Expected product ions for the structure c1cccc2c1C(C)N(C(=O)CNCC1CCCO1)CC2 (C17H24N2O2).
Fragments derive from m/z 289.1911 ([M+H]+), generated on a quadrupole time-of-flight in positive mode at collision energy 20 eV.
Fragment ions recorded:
mz <- c(289.192, 148.113, 114.092, 70.066, 205.135)
abundance <- c(100, 68, 62, 7, 4)
label <- c("C17H25N2O2+", "C10H14N+", "C6H12NO+", "C4H8N+", "C12H17N2O+")
